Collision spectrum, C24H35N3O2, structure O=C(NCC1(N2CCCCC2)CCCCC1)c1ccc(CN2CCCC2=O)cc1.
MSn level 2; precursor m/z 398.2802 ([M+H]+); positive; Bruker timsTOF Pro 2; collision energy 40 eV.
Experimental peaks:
86.098, Intensität 124
95.087, Intensität 31
134.061, Intensität 42
202.087, Intensität 1000
219.114, Intensität 141
313.192, Intensität 113
Collision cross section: 209.4
